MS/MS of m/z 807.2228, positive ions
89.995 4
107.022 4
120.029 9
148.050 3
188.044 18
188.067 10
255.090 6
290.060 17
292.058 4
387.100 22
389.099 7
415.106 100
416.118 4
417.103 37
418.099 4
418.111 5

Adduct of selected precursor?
[2M+Na]+
Candidate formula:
C17H18ClFN6O2
Enter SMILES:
c1(Cn2cc(C(=O)NCC(C)(C)c3cccc(Cl)c3F)nn2)noc(C)n1
Instrument:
Bruker timsTOF Pro 2
Which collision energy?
60 eV
CCS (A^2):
267.9
